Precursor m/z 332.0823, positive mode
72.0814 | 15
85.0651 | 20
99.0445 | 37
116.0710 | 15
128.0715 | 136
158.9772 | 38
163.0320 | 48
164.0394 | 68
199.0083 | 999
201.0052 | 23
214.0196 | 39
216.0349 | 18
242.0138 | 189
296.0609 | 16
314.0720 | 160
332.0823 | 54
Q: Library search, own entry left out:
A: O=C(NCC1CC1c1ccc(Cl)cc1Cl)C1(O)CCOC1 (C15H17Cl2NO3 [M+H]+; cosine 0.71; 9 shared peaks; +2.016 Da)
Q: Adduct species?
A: [M+H]+
Q: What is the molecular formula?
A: C15H19Cl2NO3
Q: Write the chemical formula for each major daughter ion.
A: 314.0720 C15H18Cl2NO2+; 242.0138 C11H10Cl2NO+; 199.0083 C10H9Cl2+
Q: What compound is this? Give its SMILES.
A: CC(C)(O)C(O)C(=O)NCC1CC1c1ccc(Cl)cc1Cl
Q: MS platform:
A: Bruker timsTOF Pro 2
Q: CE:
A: 20 eV
Q: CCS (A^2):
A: 176.8
